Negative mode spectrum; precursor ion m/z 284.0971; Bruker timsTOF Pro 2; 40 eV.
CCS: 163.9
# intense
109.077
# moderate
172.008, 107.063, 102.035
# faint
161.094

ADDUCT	[M-H]-
CANDIDATE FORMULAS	C14H15N5S (-1.5 ppm), C16H16ClN3 (+3.9 ppm), C11H16FN5OS (-5.6 ppm); 25 CHNOPSFCl formulas within 10 ppm
FORMULA	C14H15N5S
SMILES	N#Cc1ccc(CSc2nnnn2C2CCCC2)cc1
